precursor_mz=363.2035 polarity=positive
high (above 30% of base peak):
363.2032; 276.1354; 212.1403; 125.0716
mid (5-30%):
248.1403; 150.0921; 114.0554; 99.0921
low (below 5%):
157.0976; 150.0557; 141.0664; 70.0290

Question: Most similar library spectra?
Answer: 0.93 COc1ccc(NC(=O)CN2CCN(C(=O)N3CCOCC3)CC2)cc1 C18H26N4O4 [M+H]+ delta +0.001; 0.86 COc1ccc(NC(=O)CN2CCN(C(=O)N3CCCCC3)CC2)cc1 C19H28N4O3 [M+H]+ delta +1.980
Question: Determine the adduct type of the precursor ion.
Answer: [M+H]+
Question: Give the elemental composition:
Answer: C18H26N4O4
Question: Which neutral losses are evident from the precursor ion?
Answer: C4H9NO (morpholine) to 276.1354
Question: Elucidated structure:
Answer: COc1cccc(NC(=O)CN2CCN(C(=O)N3CCOCC3)CC2)c1
Question: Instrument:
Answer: Bruker timsTOF Pro 2
Question: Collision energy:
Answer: stepped 20/40/60 eV
Question: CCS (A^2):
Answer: 195.7
